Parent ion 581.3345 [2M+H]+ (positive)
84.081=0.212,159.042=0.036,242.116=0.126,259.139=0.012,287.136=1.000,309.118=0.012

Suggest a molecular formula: C16H22N2O3. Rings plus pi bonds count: 7. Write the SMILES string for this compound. O=C1OCCN1CCCN1CCCC1c1ccc(O)cc1. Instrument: Bruker timsTOF Pro 2. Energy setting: 20/40/60 eV combined. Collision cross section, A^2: 224.4.
